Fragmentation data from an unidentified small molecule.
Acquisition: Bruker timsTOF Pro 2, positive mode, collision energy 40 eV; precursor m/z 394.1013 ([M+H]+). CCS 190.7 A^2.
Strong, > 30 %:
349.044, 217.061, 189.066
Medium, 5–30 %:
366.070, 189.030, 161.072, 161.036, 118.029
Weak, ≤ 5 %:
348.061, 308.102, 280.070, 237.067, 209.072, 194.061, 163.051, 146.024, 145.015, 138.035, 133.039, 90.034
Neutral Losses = C2H4 (ethylene) to 366.070
Formula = C18H14F3N3O4
Smiles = CCn1c(=O)[nH]c2cc(C(=O)Nc3ccccc3OC(F)(F)F)ccc2c1=O
Name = 3-ethyl-2,4-dioxo-N-[2-(trifluoromethoxy)phenyl]-1,2,3,4-tetrahydroquinazoline-7-carboxamide
